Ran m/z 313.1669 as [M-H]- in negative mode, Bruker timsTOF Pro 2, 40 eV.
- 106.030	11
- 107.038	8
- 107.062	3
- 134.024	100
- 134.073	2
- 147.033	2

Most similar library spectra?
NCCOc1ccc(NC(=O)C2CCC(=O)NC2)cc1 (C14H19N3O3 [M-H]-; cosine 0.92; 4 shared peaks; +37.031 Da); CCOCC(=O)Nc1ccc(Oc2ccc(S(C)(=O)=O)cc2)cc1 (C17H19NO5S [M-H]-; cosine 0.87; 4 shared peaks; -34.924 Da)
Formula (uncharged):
C17H22N4O2
Looking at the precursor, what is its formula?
C17H21N4O2-
Give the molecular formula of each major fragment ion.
134.024 C7H4NO2-; 106.030 C6H4NO-
Please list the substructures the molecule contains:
amide, tertiary amine, benzene ring, pyrazole
Resolved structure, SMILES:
CCOc1ccc(NC(=O)CN2Cc3c[nH]nc3C(C)C2)cc1
